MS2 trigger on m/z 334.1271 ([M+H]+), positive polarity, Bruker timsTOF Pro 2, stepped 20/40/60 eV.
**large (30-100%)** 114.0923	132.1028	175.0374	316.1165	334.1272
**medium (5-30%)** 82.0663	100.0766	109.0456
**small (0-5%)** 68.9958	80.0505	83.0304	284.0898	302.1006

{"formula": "C15H18F3NO4", "name": "1-[(2S,4S)-2-(hydroxymethyl)-4-methoxypyrrolidin-1-yl]-2-[4-(trifluoromethoxy)phenyl]ethan-1-one", "smiles": "COC1CC(CO)N(C(=O)Cc2ccc(OC(F)(F)F)cc2)C1"}
